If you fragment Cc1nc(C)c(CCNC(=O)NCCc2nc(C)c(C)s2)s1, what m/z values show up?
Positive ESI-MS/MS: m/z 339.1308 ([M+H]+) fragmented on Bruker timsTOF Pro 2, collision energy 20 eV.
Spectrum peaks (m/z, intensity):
MZ, rel_int (%)
140.053, 7
157.080, 51
183.059, 100
185.056, 6
339.131, 15
